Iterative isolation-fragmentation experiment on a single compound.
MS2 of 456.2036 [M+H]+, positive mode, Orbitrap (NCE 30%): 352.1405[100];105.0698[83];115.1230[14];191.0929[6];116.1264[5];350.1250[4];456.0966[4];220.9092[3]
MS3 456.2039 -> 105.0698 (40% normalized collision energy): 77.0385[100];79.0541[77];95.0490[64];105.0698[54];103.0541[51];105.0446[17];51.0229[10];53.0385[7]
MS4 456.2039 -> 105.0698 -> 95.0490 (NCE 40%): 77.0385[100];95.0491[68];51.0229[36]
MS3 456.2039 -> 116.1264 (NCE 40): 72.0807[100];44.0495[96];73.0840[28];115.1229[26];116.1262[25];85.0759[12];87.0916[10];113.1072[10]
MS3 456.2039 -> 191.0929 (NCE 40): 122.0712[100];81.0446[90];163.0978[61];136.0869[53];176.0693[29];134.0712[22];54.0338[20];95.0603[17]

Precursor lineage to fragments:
C26H26N5O3+ -(C18H17N5O3)-> C8H9+
Give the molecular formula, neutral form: C26H25N5O3
Can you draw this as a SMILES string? Cc1c(C)n2c3c(=O)n(CC(=O)c4ccccc4)c(=O)n(C)c3nc2n1C(C)c1ccccc1
